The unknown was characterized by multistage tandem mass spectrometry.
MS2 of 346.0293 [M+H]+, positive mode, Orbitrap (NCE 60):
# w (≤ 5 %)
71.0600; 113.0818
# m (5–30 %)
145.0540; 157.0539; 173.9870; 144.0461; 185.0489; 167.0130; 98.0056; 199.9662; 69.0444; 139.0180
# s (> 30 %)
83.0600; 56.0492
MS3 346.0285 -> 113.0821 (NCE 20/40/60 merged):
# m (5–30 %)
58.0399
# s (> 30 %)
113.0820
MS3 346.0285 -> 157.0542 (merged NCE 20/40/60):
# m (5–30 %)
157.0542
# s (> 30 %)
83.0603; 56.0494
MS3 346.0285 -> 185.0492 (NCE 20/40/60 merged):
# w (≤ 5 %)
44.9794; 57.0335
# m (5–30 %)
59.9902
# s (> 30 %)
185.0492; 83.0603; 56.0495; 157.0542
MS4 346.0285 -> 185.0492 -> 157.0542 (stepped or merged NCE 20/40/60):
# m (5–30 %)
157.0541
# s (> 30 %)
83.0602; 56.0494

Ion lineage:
C12H14Cl2N5OS+ -(C8H5Cl2NOS)-> C4H9N4+
C12H14Cl2N5OS+ -(C7H5Cl2NO)-> C5H9N4S+
C12H14Cl2N5OS+ -(C6H5Cl2N)-> C6H9N4OS+ -(CO)-> C5H9N4S+
Formula: C12H13Cl2N5OS
Name: 2-[(4-amino-5-ethyl-4H-1,2,4-triazol-3-yl)sulfanyl]-N-(3,5-dichlorophenyl)acetamide
Smiles: c1(CC)nnc(SCC(=O)Nc2cc(Cl)cc(Cl)c2)n1N
